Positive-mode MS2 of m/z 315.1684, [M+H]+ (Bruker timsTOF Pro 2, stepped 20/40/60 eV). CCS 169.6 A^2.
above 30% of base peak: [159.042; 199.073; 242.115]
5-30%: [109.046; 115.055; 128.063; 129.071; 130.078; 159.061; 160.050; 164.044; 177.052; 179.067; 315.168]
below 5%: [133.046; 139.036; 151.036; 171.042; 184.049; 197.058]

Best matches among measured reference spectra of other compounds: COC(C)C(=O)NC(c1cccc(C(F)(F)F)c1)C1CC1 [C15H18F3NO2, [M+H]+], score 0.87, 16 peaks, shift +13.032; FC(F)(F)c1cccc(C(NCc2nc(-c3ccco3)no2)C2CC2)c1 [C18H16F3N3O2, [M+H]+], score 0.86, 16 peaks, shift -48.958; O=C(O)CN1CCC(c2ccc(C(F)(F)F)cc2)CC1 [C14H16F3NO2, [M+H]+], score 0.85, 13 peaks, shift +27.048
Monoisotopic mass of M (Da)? 314.1606
State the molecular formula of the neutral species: C16H21F3N2O
Predicted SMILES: CC(NC(c1cccc(C(F)(F)F)c1)C1CC1)C(=O)N(C)C
